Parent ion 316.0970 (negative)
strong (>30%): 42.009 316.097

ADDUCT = [M-H]-
CANDIDATE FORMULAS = C15H16ClN5O (-0.2 ppm), C8H15F4N7S (-0.9 ppm), C14H20ClNO5 (+4.0 ppm); 27 CHNOPSFCl formulas within 5 ppm
FORMULA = C15H16ClN5O
NAME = N-{[5-(2-chlorophenyl)furan-2-yl]methyl}-1-propyl-1H-tetrazol-5-amine
SMILES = CCCn1nnnc1NCc1ccc(-c2ccccc2Cl)o1
INSTRUMENT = Orbitrap ID-X
COLLISION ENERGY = NCE 15%
